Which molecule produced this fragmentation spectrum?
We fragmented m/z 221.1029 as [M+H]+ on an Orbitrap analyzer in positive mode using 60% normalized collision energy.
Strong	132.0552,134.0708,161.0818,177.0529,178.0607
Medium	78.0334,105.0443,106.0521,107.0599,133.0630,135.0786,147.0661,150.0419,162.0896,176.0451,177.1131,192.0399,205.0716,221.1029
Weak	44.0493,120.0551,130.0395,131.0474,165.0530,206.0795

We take [M+H]+, so the intact neutral weighs 221.1029 - 1.0073 = 220.0956 Da.
Even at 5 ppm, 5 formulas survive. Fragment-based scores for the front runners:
C10H20OS2 +0.3 ppm, 0%
C10H12N4O2 -1.8 ppm, 98%
C5H13ClN8 +2.1 ppm, 1%
C5H12F4N4O +4.1 ppm, 3%
C9H16O6 +4.2 ppm, 0%
m/z 161.0818 unexplained by C5H12F4N4O; explained by C10H12N4O2 as C8H9N4+.
Fragment-based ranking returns C10H12N4O2; error = -1.8 ppm, RDBE = 7.
Interpretation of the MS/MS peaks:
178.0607 C8H8N3O2+, loss of C2H5N
177.0529 C8H7N3O2+, loss of C2H6N
176.0451 C8H6N3O2+, loss of dimethylamine or ethylamine (C2H7N)
161.0818 C8H9N4+, loss of C2H4O2
134.0708 C7H8N3+, loss of C3H5NO2
133.0630 C7H7N3+, loss of C3H6NO2
132.0552 C7H6N3+, loss of C3H7NO2
Taken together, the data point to CN(C)c1ncnc2c1cc(C(=O)O)n2C (C10H12N4O2).
